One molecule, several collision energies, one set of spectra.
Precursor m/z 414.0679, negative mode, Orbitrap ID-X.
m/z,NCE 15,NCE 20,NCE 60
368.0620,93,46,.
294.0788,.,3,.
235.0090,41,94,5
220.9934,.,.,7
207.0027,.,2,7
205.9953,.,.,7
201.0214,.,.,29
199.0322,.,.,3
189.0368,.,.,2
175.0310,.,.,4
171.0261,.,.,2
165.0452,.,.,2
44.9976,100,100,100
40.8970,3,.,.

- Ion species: [M+HCOO]-
- What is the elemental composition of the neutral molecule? C19H16ClN3OS
- Deduced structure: O=C(CSc1ccc(-c2ccc(Cl)cc2)nn1)NCc1ccccc1
